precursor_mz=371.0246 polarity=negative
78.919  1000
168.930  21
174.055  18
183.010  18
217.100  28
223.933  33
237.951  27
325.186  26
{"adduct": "[M-H]-", "formula": "C14H17BrN2O5", "fragments": "78.919 Br-", "diagnostic_ions": "78.919 = bromide", "smiles": "CN(C)CCN(CC(=O)O)C(=O)c1cc(Br)c2c(c1)OCO2", "instrument": "Bruker timsTOF Pro 2", "collision_energy": "60 eV", "ccs": "192.8"}
